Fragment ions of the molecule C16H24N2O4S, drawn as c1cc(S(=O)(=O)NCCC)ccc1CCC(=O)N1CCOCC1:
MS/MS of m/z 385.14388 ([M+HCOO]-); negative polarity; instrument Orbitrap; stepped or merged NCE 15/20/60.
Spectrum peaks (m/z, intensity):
44.99761  14
59.01320  21
63.96179  7
64.96961  18
122.02743  4
128.07112  5
282.08020  3
339.13821  100
